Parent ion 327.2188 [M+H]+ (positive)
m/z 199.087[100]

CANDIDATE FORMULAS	C19H26N4O (+2.6 ppm), C19H34S2 (+4.1 ppm), C15H32ClFN2O2 (-6.5 ppm), C18H30O5 (+6.7 ppm), C16H32F2O2S (+7.4 ppm); 20 CHNOPSFCl formulas within 10 ppm
FORMULA	C19H26N4O
FRAGMENTS	199.087 C12H11N2O+
SMILES	CCN1CCCN(C(=O)c2cnn(-c3ccccc3C)c2C)CC1
INSTRUMENT	Bruker timsTOF Pro 2
COLLISION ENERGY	40 eV
CCS	182.8
